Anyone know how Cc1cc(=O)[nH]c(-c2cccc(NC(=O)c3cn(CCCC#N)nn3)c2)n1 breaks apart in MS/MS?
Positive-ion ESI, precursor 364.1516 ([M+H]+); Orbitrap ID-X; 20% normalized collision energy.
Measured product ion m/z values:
**Major** 153.0658, 252.0767, 318.1349, 364.1511 [C18H18N7O2+]
**Moderate** 84.0443, 85.0759, 125.0709, 202.0975 [C11H12N3O+], 212.0819 [C12H10N3O+], 228.0767 [C12H10N3O2+], 242.0925, 253.1084, 308.1507, 336.1453
**Minor** 68.0493 [C4H6N+], 97.0759
